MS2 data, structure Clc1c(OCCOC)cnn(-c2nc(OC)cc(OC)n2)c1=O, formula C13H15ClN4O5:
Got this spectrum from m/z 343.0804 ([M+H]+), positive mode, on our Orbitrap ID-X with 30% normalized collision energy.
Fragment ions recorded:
59.0488 15 C3H7O+
139.0499 4 C6H7N2O2+
242.0320 2
253.0116 61 C9H6ClN4O3+
285.0381 100 C10H10ClN4O4+
343.0800 4 C13H16ClN4O5+
